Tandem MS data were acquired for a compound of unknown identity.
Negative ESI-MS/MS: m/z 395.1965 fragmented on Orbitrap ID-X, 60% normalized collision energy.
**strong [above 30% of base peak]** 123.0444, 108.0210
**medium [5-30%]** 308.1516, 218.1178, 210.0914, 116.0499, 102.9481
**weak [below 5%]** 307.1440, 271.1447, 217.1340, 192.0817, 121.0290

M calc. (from [M-H]-): 395.1965 + 1.0073 = 396.2038 Da
formula_candidates=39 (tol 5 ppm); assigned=C23H28N2O4; error=-2.9 ppm; rdbe=11
Main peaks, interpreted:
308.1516 C19H20N2O2-, loss of C4H7O2
210.0914 C14H12NO-, loss of C9H15NO3
123.0444 C7H7O2-, loss of C16H20N2O2
116.0499 C8H6N-, loss of C15H21NO4
108.0210 C6H4O2-, loss of C17H23N2O2
Answer: C23H28N2O4, c1ccc(NC(=O)C(C)Oc2ccccc2OC)cc1C(=O)N1CCC(C)CC1
